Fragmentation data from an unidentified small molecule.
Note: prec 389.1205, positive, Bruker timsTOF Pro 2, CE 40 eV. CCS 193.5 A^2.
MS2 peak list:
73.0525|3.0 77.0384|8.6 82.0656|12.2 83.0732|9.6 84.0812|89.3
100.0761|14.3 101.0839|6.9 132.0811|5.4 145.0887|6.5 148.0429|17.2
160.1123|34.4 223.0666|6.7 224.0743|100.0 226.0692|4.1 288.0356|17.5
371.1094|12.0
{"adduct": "[M+H]+", "formula": "C16H24N2O5S2", "smiles": "O=S(=O)(c1ccc(S(=O)(=O)N2CCCCC2)cc1)N1CCC(CO)C1", "name": "{1-[4-(piperidine-1-sulfonyl)benzenesulfonyl]pyrrolidin-3-yl}methanol"}
